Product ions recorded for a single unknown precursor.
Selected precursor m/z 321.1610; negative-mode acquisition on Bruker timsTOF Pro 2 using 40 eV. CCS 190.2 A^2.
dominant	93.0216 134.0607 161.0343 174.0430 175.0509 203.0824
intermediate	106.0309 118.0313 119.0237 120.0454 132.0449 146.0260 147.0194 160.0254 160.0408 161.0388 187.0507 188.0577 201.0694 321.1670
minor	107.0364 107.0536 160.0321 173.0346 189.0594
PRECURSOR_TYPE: [M-H]-. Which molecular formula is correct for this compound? C20H22N2O2. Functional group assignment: amide; benzene ring; pyridine. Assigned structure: Cc1ccccc1C1CC(N(C(=O)c2cncc(O)c2)C2CC2)C1.
